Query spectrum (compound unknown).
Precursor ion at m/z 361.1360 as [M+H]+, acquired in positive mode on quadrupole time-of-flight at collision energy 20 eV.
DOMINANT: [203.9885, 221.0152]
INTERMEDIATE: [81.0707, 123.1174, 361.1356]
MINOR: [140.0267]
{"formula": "C16H25ClN2O3S", "smiles": "CC(CO)(NCc1ccc(S(N)(=O)=O)c(Cl)c1)C1CCCCC1"}
